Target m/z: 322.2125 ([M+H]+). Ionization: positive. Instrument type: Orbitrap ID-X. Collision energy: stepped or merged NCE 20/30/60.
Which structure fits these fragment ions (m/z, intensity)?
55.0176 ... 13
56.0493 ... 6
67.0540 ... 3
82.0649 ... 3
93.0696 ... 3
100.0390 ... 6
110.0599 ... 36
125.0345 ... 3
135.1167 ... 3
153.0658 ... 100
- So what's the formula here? C17H27N3O3
- Inferred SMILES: O=c1[nH]c(=O)n(CC)cc1CNC(=O)CCCC1CCCCC1
